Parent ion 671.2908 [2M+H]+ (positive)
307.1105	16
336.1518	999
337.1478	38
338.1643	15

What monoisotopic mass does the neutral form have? 335.1434
Elemental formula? C20H18FN3O
Instrument: Bruker timsTOF Pro 2
CE: 20 eV
Collision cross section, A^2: 252.9
